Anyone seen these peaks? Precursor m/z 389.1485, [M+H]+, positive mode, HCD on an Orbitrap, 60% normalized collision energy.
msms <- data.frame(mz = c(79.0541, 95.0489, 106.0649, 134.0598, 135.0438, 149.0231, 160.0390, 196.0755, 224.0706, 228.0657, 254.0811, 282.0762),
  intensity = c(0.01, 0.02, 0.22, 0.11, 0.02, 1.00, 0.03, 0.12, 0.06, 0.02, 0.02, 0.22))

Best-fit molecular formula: C23H20N2O4
In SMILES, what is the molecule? Cc1ccc(C(=O)N(C)c2ccccc2)cc1NC(=O)c1ccc2c(c1)OCO2
